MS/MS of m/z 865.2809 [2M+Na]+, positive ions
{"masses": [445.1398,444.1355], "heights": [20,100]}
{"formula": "C23H23N3O3S", "fragments": "444.1355 C23H23N3NaO3S+", "instrument": "Bruker timsTOF Pro 2", "collision_energy": "60 eV", "ccs": "269.1"}
